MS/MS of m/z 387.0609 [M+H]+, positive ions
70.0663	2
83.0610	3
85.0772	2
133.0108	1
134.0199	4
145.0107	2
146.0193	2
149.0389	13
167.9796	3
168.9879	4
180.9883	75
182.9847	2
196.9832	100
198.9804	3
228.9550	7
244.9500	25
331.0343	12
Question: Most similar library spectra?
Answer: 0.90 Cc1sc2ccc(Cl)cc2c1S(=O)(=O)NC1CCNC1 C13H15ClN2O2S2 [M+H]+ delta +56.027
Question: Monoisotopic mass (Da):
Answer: 386.0526
Question: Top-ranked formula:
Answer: C16H19ClN2O3S2
Question: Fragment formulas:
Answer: 331.0343 C13H16ClN2O2S2+; 244.9500 C9H6ClO2S2+; 228.9550 C9H6ClOS2+; 168.9879 C8H6ClS+; 83.0610 C4H7N2+
Question: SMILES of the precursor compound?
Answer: C(C)C(=O)N1CCC(NS(=O)(=O)c2c(C)sc3ccc(Cl)cc23)C1
Question: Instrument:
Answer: Bruker timsTOF Pro 2
Question: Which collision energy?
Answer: 40 eV
Question: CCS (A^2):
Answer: 183.7
